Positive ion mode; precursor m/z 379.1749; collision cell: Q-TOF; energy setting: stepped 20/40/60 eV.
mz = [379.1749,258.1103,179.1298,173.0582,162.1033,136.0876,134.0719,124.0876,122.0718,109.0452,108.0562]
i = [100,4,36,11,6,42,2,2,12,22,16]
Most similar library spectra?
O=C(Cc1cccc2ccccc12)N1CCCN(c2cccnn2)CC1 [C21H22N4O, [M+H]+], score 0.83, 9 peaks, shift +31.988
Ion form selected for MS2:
[M+H]+
What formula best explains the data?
C19H21F3N4O
Determine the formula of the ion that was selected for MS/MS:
C19H22F3N4O+
Single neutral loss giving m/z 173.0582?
C10H14N4O
What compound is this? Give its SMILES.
O=C(CC(c1ccccc1)C(F)(F)F)N1CCCN(c2cccnn2)CC1
